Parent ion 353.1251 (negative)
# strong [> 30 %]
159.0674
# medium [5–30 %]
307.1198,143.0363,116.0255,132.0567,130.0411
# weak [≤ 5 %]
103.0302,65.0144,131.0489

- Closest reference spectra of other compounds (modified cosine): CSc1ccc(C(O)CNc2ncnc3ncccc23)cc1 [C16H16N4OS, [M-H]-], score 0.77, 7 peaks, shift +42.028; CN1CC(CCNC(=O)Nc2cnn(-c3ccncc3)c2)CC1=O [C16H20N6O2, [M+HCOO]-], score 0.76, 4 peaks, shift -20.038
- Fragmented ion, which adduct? [M+HCOO]-
- What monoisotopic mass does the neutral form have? 308.1273
- Formula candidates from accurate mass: C14H20ClF3N2 (+0.6 ppm), C17H16N4O2 (-1.4 ppm), C11H21ClF4N2O (-3.1 ppm), C14H25FO2S2 (-3.6 ppm); 19 CHNOPSFCl formulas within 5 ppm
- Candidate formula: C17H16N4O2
- What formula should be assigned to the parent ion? C18H17N4O4-
- Assigned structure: OC(CNc1ncnc2ncccc12)c1ccc2c(c1)CCO2
- Which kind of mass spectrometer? Orbitrap ID-X, MSn scans merged into one pseudo-MS2
- CE: NCE 20/40/45/60 merged
